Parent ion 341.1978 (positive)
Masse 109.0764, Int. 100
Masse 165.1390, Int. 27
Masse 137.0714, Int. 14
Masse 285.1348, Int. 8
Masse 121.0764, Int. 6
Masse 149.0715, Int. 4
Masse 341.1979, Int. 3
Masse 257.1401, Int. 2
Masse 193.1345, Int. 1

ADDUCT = [M+H]+
FORMULA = C19H24N4O2
FRAGMENTS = 285.1348 C15H17N4O2+, 165.1390 C10H17N2+, 137.0714 C7H9N2O+, 121.0764 C7H9N2+, 109.0764 C6H9N2+
SMILES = Cc1nn(CC(C)C)c(C)c1CC(=O)N1CC(=O)Nc2ccccc21
INSTRUMENT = Bruker timsTOF Pro 2
COLLISION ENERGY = 40 eV
CCS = 185.3
